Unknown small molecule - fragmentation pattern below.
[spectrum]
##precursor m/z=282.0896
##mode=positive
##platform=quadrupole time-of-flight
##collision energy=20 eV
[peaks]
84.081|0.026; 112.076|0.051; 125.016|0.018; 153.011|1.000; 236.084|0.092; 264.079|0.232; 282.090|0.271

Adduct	[M+H]+
Formula	C14H16ClNO3
Smiles	Cc1ccc(C(=O)N2CCCC(C(=O)O)C2)cc1Cl
